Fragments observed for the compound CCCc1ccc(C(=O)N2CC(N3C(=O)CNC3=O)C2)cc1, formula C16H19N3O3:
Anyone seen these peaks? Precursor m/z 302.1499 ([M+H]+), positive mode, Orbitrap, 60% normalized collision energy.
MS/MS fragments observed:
147.0917 181 C9H11N2+
147.0800 999 C10H11O+
137.0957 68
129.0654 39 C5H9N2O2+
117.0695 51 C9H9+
91.0538 576 C7H7+
